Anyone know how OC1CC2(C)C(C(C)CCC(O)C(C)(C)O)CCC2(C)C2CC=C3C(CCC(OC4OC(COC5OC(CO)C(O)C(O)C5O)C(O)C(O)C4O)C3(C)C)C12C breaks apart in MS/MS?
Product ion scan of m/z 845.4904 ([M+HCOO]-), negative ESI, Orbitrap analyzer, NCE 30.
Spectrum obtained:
m/z 71.0132:429(C3H3O2-) 101.0238:551(C4H5O3-) 113.0235:399(C5H5O3-) 161.0444:999(C6H9O5-).
